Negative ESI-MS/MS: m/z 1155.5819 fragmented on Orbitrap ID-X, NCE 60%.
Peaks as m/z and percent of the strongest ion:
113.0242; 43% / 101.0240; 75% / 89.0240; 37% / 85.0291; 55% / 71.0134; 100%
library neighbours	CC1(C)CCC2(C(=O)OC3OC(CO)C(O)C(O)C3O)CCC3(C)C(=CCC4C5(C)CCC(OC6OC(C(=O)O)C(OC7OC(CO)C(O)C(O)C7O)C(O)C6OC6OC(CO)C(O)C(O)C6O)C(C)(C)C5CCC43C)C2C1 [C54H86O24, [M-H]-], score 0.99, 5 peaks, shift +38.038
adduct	[M+HCOO]-
formula	C53H90O24
fragments	101.0240 C4H5O3-; 85.0291 C4H5O2-; 71.0134 C3H3O2-
diagnostic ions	113.0242 = hexuronic-acid or hexose ring fragment
class	Steroids and steroid derivatives / Steroidal glycosides
smiles	CC(CCC(OC1OCC(O)C(O)C1O)C(C)(C)OC1OC(CO)C(O)C(O)C1O)C1CCC2(C)C3C(O)CC4C(C)(C)C(OC5OC(CO)C(OC6OC(CO)C(O)C(O)C6O)C(O)C5O)CC(O)C45CC35CCC12C
